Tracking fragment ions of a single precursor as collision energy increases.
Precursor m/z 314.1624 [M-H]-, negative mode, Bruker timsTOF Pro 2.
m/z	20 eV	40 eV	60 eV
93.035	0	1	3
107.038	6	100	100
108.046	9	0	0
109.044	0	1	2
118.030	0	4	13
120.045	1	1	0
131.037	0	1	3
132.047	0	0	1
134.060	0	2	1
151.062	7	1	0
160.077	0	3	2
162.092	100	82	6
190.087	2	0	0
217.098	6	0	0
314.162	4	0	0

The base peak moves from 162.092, C10H12NO-, at the lowest energy to 107.038, C4H3N4-, at the highest.
1. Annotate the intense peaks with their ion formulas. 162.092 C10H12NO-; 118.030 C7H4NO-; 107.038 C4H3N4-
2. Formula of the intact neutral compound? C16H21N5O2
3. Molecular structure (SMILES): CCC1CN(C(=O)Cn2nnnc2C(C)C)c2ccccc2O1
